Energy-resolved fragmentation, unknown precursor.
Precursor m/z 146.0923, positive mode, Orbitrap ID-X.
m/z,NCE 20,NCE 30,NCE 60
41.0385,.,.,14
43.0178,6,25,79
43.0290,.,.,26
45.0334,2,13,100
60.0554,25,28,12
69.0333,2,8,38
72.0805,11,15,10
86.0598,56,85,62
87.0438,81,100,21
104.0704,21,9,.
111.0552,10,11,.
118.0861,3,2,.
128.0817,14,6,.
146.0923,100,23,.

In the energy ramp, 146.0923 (C5H12N3O2+) starts as the base peak and 45.0334 (C2H5O+) ends as it.
How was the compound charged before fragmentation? [M+H]+. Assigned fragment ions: 128.0817 C5H10N3O+; 111.0552 C5H7N2O+; 87.0438 C4H7O2+; 86.0598 C4H8NO+; 72.0805 C4H10N+; 69.0333 C4H5O+; 60.0554 CH6N3+; 45.0334 C2H5O+. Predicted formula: C5H11N3O2. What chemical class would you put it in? Amino acids, peptides, and analogues. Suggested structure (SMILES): NC(N)=NCCCC(=O)O. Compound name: 4-Guanidinobutyric acid. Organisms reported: Arctium lappa.
